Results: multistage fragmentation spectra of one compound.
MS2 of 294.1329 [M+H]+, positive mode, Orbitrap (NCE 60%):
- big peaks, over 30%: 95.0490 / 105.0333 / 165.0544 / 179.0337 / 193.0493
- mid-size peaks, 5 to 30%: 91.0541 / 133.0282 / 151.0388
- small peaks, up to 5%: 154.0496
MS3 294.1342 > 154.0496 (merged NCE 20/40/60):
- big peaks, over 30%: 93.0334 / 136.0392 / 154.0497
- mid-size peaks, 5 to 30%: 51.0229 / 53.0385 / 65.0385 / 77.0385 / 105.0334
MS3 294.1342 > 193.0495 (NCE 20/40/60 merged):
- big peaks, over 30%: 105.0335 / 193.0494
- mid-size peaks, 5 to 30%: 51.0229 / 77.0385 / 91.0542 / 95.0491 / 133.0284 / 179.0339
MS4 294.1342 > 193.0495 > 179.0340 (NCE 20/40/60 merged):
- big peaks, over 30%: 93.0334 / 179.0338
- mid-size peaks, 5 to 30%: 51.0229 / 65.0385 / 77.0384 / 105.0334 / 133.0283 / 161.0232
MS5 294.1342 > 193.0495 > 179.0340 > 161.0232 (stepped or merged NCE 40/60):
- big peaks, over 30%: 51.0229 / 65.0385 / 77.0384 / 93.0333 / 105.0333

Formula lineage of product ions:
C15H20NO5+ -(C5H11NO)-> C10H9O4+ -(CH2)-> C9H7O4+ -(H2O)-> C9H5O3+
- Proposed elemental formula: C15H19NO5
- Structural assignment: COc1cc(C)c(C(=O)NCC2CCCO2)cc1C(=O)O
- Identified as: 2-methoxy-4-methyl-5-{[(oxolan-2-yl)methyl]carbamoyl}benzoic acid
